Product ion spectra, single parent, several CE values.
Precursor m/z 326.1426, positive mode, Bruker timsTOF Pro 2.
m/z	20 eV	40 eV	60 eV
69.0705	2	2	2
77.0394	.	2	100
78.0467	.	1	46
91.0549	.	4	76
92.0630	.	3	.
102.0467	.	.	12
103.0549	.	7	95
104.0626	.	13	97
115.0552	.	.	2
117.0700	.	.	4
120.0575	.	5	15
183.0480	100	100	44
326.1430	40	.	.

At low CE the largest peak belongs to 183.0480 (C9H11O2S+); by high CE, 77.0394 (C6H5+) is largest.
{"adduct": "[M+H]+", "fragments": "183.0480 C9H11O2S+; 120.0575 C8H8O+; 104.0626 C8H8+; 103.0549 C8H7+; 102.0467 C8H6+; 91.0549 C7H7+; 78.0467 C6H6+; 77.0394 C6H5+", "formula": "C16H23NO4S", "smiles": "Cc1ccc(CNC(=O)C2(C(C)C)COC2)cc1S(C)(=O)=O"}
